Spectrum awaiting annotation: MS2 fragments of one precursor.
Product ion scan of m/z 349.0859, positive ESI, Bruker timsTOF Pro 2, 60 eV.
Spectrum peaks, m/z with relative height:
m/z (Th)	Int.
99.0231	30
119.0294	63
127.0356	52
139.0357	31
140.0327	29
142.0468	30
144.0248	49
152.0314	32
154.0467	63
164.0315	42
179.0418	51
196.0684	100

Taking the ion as [M+H]+, the neutral mass is 349.0859 - 1.0073 = 348.0786 Da.
Taking C14H10F2N6O3 from the 112 candidates at 10 ppm (+1.1 ppm error, RDBE 12).
Diagnostic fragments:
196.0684 C9H8F2N3+, loss of C5H3N3O3
179.0418 C9H5F2N2+, loss of C5H6N4O3
164.0315 C9H4F2N+, loss of C5H7N5O3
144.0248 C9H3FN+, loss of C5H8FN5O3
ID: Cc1[nH]nc(C(=O)Nc2cc(-c3cccc(F)c3F)n[nH]2)c1[N+](=O)[O-]  FORMULA: C14H10F2N6O3
